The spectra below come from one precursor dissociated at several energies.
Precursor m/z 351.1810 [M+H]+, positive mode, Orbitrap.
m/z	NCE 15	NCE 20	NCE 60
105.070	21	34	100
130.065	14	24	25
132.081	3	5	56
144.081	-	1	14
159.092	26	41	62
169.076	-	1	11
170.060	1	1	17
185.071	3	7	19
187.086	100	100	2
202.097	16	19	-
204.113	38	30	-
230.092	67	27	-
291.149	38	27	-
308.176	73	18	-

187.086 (C11H11N2O+) rules the low-energy spectrum, and 105.070 (C8H9+) rules the high-energy one.
Which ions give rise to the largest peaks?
308.176 C19H22N3O+; 291.149 C19H19N2O+; 230.092 C12H12N3O2+; 204.113 C11H14N3O+; 202.097 C11H12N3O+; 187.086 C11H11N2O+; 185.071 C11H9N2O+; 170.060 C11H8NO+
From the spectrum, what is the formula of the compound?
C20H22N4O2
Structure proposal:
CC(NC(=O)C(Cc1c[nH]c2ccccc12)NC(N)=O)c1ccccc1
